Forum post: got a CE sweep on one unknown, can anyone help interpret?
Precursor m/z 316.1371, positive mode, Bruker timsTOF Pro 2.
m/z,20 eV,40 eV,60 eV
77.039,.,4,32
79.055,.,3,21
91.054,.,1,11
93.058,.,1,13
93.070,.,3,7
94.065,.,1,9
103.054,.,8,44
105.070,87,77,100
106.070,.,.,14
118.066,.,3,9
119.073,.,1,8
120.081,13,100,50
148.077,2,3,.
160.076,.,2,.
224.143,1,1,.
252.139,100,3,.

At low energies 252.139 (C17H18NO+) dominates the spectrum; 105.070 (C8H9+) does so at high energies.
{"adduct": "[M+H]+", "fragments": "252.139 C17H18NO+, 120.081 C8H10N+, 105.070 C8H9+, 103.054 C8H7+, 91.054 C7H7+, 79.055 C6H7+, 77.039 C6H5+", "formula": "C18H21NO2S", "smiles": "Cc1ccc(CC(=O)Nc2cccc(CS(C)=O)c2C)cc1"}
